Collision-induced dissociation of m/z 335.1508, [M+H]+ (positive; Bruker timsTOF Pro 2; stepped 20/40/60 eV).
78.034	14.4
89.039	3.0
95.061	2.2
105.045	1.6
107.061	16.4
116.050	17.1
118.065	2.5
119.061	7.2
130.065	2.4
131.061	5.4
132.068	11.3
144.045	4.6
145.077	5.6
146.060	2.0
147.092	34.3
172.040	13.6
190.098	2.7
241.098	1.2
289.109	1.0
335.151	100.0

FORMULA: C19H18N4O2
FRAGMENTS: 147.092 C9H11N2+, 116.050 C8H6N+, 107.061 C6H7N2+
RDBE: 13
GROUPS: amide, benzene ring, pyridine, pyrrolidine
SMILES: O=C(NC1CCN(c2ccccn2)C1)c1coc(-c2ccccc2)n1
NAME: 2-phenyl-N-[1-(pyridin-2-yl)pyrrolidin-3-yl]-1,3-oxazole-4-carboxamide
